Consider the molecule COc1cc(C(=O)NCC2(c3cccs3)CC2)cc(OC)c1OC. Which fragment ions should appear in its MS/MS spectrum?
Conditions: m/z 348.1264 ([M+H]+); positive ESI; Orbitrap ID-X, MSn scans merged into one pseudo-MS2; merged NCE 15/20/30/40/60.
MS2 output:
strong (>30%): 195.0651
medium (5-30%): 53.0385 77.0385 79.0541 81.0334 95.0490 96.0568 109.0283 121.0283 122.0361 124.0517 137.0232 139.0752 152.0466 167.0703 348.1260
